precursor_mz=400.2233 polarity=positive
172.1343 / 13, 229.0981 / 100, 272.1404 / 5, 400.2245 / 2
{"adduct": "[M+H]+", "formula": "C22H29N3O4", "rdbe": "10", "groups": "amide; benzene ring; pyrazole", "smiles": "CC(C)c1cccc(-n2cc(O)c(C(=O)N3CCOCC4(CCOCC4)C3)n2)c1", "instrument": "Bruker timsTOF Pro 2", "collision_energy": "40 eV", "ccs": "195.2"}
